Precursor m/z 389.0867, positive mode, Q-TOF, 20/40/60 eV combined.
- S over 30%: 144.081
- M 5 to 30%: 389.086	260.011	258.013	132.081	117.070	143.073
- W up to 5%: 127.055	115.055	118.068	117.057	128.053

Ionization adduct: [M+H]+. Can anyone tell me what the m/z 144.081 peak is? C10H10N+. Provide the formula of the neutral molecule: C19H21BrN2O2. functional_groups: alcohol; secondary amine; benzene ring; indole; aryl bromide. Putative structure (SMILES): OC(CNCCc1c[nH]c2ccccc12)COc1cccc(Br)c1.
